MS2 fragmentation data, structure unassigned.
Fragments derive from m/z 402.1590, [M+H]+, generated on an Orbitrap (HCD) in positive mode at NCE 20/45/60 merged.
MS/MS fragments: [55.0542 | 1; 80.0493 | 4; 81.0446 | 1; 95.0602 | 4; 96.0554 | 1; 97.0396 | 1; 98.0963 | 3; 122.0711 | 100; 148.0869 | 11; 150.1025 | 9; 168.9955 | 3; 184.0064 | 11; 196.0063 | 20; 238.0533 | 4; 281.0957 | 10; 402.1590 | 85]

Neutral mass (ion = [M+H]+): 402.1590 - 1.0073 = 401.1517 Da.
Accurate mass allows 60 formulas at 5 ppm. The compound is C19H23N5O3S (-1.1 ppm, 11 rings plus double bonds).
Major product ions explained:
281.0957 C13H17N2O3S+, loss of C6H7N3
238.0533 C11H12NO3S+, loss of C8H12N4
196.0063 C8H6NO3S+, loss of C11H18N4
184.0064 C7H6NO3S+, loss of C12H18N4
150.1025 C8H12N3+, loss of C11H12N2O3S
148.0869 C8H10N3+, loss of C11H14N2O3S
122.0711 C6H8N3+, loss of C13H16N2O3S
95.0602 C5H7N2+, loss of C14H17N3O3S
80.0493 C5H6N+, loss of C14H18N4O3S
Fragment-to-structure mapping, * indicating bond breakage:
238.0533 *CCCCN1C(=O)c2ccccc2S1(=O)=O
196.0063 *CN1C(=O)c2ccccc2S1(=O)=O
184.0064 *N1C(=O)c2ccccc2S1(=O)=O
150.1025 *CCN(CC*)c1ncccn1
Answer: Ipsapirone; C19H23N5O3S; C(CCN1CCN(c2ncccn2)CC1)CN1C(=O)c2ccccc2S1(=O)=O
